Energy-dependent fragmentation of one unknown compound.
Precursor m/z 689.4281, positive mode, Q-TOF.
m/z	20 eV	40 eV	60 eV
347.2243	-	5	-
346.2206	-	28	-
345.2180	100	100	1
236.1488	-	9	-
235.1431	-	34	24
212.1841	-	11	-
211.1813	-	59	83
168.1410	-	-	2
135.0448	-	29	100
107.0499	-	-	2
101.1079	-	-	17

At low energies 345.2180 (C20H29N2O3+) dominates the spectrum; 135.0448 (C8H7O2+) does so at high energies.
ADDUCT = [2M+H]+
FRAGMENTS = 345.2180 C20H29N2O3+; 235.1431 C13H19N2O2+; 211.1813 C12H23N2O+; 135.0448 C8H7O2+; 101.1079 C5H13N2+
FORMULA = C20H28N2O3
SMILES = C(C(=O)N1CCCN(C(=O)c2ccc(O)c(C)c2)CC1)C1CCCC1
